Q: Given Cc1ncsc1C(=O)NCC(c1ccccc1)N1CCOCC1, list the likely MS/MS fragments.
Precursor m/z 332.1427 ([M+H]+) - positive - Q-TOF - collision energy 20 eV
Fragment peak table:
HIGH (30-100%): 126.001 [C5H4NOS+] 245.075 [C13H13N2OS+]. MID (5-30%): 247.072 332.143 [C17H22N3O2S+].
